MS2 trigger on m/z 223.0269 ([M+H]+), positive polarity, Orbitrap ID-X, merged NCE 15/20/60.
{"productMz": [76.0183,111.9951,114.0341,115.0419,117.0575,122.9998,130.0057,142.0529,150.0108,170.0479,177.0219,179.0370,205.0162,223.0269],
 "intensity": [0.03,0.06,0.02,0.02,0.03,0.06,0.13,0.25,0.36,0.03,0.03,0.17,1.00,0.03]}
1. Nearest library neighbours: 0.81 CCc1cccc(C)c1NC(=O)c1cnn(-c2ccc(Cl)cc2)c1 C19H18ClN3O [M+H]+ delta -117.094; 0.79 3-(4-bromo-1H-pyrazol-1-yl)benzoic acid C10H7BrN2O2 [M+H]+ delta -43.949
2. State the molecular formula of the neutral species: C10H7ClN2O2
3. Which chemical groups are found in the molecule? carboxylic acid; pyridine; aryl chloride
4. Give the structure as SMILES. O=C(O)c1cccn1-c1ncccc1Cl
